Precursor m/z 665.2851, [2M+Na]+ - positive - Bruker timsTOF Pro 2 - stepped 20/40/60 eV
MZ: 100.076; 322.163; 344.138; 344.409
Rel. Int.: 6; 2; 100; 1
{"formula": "C19H19N3O2", "fragments": "344.138 C19H19N3NaO2+; 100.076 C5H10NO+", "smiles": "CN1CCN(C(=O)c2cc(-c3ccco3)nc3ccccc23)CC1"}
